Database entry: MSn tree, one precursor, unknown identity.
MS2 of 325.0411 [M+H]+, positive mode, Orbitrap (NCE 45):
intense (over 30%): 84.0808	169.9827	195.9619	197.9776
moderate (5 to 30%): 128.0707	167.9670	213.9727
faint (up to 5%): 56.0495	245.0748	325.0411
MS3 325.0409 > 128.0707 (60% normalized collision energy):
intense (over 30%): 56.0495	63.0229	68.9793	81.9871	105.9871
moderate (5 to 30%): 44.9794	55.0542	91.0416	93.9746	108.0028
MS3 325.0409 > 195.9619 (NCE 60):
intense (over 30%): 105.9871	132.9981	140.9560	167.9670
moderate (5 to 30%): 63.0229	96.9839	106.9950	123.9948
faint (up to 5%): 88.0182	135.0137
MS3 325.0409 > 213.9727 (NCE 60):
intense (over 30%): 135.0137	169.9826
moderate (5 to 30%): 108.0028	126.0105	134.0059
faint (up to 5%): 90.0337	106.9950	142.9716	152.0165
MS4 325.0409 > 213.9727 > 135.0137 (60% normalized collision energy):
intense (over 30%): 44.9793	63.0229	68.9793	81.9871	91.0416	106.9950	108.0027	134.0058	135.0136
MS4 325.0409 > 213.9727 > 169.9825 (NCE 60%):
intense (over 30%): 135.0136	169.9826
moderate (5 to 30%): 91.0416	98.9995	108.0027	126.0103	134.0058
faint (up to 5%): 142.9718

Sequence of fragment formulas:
C14H14ClN2O3S+ -(C8H4ClNOS)-> C6H10NO2+
C14H14ClN2O3S+ -(C6H11NO2)-> C8H3ClNOS+
What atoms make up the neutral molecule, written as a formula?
C14H13ClN2O3S
Annotation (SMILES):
O=C(O)C1CCCCN1C(=O)c1sc2ncccc2c1Cl
